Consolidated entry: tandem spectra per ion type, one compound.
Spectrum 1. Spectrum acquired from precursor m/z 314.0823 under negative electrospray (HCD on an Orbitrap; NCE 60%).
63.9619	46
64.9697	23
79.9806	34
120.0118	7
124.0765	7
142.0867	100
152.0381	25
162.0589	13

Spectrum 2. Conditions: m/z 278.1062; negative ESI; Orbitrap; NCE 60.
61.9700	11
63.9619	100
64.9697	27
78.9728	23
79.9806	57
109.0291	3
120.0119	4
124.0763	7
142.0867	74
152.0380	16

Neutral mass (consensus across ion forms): 279.1129 from 314.0823 as [M+Cl]-, 279.1135 from 278.1062 as [M-H]-
1. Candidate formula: C11H21NO5S
2. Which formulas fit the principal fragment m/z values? from the [M+Cl]- precursor, 152.0381 C4H10NO3S-, 142.0867 C7H12NO2-, 79.9806 H2NO2S-, 64.9697 HO2S-, 63.9619 O2S-
3. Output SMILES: COCC(C)S(=O)(=O)NC1CCC(C(=O)O)CC1
